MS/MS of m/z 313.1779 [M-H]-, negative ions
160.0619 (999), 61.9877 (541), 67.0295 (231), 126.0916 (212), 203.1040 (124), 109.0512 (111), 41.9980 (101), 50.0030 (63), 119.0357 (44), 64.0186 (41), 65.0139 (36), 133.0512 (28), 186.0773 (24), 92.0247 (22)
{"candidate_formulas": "C16H22N6O (-1.1 ppm), C21H24F2 (+1.8 ppm), C13H23FN6O2 (-4.7 ppm); 10 CHNOPSFCl formulas within 5 ppm", "formula": "C16H22N6O", "diagnostic_ions": "41.9980 = cyanate", "smiles": "O=C(NCCNc1ccc(-n2cccn2)nn1)C1CCCCC1", "instrument": "Orbitrap ID-X", "collision_energy": "60% (normalized)"}
